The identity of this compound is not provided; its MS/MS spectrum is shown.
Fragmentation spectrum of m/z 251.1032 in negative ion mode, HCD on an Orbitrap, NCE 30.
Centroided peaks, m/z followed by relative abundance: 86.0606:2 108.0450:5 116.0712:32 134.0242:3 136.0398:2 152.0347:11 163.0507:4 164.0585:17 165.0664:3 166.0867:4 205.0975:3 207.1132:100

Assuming [M-H]-, what neutral mass results? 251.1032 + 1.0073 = 252.1105 Da.
Note: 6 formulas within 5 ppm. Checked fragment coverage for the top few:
C10H18F2N2OS -1.2 ppm, 9%
C7H17ClN6O2 +1.3 ppm, 18%
C12H16N2O4 -2.1 ppm, 100%
C13H17FN2S +3.3 ppm, 0%
The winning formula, C12H16N2O4, shows a -2.1 ppm deviation and RDBE 6.
Taking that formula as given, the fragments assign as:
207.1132 C11H15N2O2-, loss of carbon dioxide (CO2)
205.0975 C11H13N2O2-, loss of formic acid (or H2O + CO) (CH2O2)
165.0664 C8H9N2O2-, loss of C4H6O2
164.0585 C8H8N2O2-, loss of C4H7O2
163.0507 C8H7N2O2-, loss of C4H8O2
134.0242 C7H4NO2-, loss of C5H11NO2
116.0712 C5H10NO2-, loss of C7H5NO2
108.0450 C6H6NO-, loss of C6H9NO3
Record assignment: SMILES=c1(C(=O)N(CCC)CC(=O)O)ccc(C)[nH]c1=O; formula=C12H16N2O4
